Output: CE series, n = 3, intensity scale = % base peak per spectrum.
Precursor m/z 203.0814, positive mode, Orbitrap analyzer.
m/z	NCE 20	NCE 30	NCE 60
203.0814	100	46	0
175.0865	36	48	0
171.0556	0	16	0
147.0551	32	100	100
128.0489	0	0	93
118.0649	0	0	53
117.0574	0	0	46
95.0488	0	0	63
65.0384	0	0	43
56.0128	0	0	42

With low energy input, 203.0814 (C11H11N2O2+) is the prominent product ion; with high energy input, 147.0551 (C8H7N2O+) is.
1. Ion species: [M+H-H2O]+
2. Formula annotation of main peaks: 175.0865 C10H11N2O+, 171.0556 C10H7N2O+, 147.0551 C8H7N2O+, 128.0489 C9H6N+, 118.0649 C8H8N+, 117.0574 C8H7N+, 95.0488 C6H7O+, 56.0128 C2H2NO+
3. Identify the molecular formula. C11H12N2O3
4. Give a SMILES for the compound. N1CCCN(c2cccc(C(=O)O)c2)C1=O
